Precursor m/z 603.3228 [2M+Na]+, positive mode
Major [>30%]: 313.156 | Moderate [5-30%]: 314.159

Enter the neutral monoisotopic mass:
290.1664
Molecular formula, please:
C13H26N2O3S
Instrument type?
Bruker timsTOF Pro 2
Energy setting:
40 eV
Collision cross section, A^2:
243.8
